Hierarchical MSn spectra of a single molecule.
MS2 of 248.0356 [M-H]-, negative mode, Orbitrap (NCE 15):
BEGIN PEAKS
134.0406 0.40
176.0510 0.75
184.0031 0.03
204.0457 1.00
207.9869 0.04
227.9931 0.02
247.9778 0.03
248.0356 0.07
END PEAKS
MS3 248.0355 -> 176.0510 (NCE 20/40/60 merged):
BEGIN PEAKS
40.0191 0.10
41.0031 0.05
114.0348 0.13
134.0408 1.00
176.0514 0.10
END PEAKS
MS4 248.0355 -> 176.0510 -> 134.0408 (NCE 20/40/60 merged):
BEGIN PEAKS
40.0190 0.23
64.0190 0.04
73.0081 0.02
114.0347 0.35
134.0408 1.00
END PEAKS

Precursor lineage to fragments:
C12H7FNO4- -(C2O3)-> C10H7FNO- -(C2H2O)-> C8H5FN-
formula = C12H8FNO4
smiles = O=C(O)c1coc(C(=O)Nc2cccc(F)c2)c1
